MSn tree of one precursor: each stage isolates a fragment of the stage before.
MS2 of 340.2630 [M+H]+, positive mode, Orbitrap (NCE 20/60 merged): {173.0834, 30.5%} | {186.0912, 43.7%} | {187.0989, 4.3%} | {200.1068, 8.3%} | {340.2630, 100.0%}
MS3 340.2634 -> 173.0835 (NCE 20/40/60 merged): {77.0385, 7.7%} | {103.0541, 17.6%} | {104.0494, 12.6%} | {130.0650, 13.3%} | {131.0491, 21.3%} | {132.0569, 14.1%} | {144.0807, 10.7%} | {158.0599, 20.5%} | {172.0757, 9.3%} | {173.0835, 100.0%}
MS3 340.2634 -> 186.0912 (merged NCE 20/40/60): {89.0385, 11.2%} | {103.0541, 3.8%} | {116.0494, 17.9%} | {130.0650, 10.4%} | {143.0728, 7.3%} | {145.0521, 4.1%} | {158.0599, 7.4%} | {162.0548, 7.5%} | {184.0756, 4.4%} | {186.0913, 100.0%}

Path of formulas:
C23H34NO+ -(C12H23)-> C11H11NO+
C23H34NO+ -(C11H22)-> C12H12NO+
formula: C23H33NO
class: Organoheterocyclic compounds > Quinolines and derivatives
name: Evocarpine
smiles: CCCCC=CCCCCCCCc1cc(=O)c2ccccc2n1C
